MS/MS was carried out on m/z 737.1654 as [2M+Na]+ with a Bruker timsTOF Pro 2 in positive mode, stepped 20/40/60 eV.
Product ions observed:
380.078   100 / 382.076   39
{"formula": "C18H16ClN3O3", "precursor_ion": "C36H32Cl2N6NaO6+"}
